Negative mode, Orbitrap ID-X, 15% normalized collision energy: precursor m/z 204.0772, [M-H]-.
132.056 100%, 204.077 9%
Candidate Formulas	C5H12ClN7 (+1.0 ppm), C10H11N3O2 (-3.2 ppm), C5H11F4N3O (+3.2 ppm)
Formula	C10H11N3O2
Smiles	Cc1cnc2nn(CCC(=O)O)cc2c1
